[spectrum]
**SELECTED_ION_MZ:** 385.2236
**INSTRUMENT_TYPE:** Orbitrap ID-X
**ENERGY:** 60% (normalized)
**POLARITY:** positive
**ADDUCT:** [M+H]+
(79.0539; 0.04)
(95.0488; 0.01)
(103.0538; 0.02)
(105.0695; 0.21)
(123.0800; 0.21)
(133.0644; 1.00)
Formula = C21H28N4O3
Precursor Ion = C21H29N4O3+
Rdbe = 10
Groups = amide, methoxy, benzene ring, piperidine, pyrazole
Smiles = COCCn1ccc(NC(=O)C2CCCN(C(=O)c3cc(C)cc(C)c3)C2)n1
